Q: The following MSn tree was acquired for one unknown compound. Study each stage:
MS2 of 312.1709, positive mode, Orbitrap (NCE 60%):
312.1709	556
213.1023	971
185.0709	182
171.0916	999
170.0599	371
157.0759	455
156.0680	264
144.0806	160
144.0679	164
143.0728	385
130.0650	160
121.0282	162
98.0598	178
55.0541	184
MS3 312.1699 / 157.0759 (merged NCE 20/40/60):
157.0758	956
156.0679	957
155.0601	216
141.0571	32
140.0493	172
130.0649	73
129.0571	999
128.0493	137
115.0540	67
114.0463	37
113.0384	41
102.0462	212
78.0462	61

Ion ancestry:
C18H22N3O2+, minus C8H13NO2 gives C10H9N2+
{"adduct": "[M+H]+", "formula": "C18H21N3O2", "smiles": "O=C(C1CN(c2ccnc3ccccc23)CCO1)N1CCCC1"}
